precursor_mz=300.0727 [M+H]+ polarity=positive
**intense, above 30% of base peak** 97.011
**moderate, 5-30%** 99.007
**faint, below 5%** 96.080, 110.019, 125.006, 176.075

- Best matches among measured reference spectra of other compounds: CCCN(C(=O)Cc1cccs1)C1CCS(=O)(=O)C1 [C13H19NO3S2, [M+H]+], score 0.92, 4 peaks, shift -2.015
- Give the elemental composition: C13H17NO3S2
- Annotated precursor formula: C13H18NO3S2+
- Annotate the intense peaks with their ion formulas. 176.075 C7H14NO2S+; 97.011 C5H5S+
- Resolved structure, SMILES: O=C(Cc1cccs1)N(C1CC1)C1CCS(=O)(=O)C1
- Instrument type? Bruker timsTOF Pro 2
- CE: 40 eV
- CCS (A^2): 161.9
